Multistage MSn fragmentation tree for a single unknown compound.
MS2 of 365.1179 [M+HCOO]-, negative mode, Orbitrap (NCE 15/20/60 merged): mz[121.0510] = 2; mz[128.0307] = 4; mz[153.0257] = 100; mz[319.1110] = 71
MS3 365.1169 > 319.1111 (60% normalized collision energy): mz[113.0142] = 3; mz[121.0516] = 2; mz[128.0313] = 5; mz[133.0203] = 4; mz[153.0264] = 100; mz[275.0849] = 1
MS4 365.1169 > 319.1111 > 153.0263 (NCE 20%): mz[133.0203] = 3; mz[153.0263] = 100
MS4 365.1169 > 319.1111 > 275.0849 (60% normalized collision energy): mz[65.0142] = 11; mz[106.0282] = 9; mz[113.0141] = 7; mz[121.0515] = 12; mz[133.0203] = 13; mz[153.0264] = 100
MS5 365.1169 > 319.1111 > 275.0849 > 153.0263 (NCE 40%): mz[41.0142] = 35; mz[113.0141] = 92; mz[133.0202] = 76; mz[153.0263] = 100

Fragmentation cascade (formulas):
C15H15F2N6O3- -(CH2O2)-> C14H13F2N6O- -(C2H4O)-> C12H9F2N6-
Formula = C14H14F2N6O
Smiles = Cn1ncc2c(NCCO)nc(Nc3ccc(F)c(F)c3)nc21
Name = 2-((6-((3,4-difluorophenyl)amino)-1-methyl-1H-pyrazolo[3,4-d]pyrimidin-4-yl)amino)ethanol
